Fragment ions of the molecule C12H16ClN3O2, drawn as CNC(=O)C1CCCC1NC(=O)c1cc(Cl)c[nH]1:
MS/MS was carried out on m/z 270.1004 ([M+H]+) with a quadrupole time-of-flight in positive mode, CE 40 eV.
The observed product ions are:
m/z 67.053 (10) [C5H7+]; 69.069 (7) [C5H9+]; 84.080 (24) [C5H10N+]; 95.049 (100) [C6H7O+]; 96.068 (8) [C5H8N2+]; 110.062 (14) [C6H8NO+]; 112.076 (59) [C6H10NO+]; 125.105 (7); 127.991 (60) [C5H3ClNO+]; 145.084 (9)
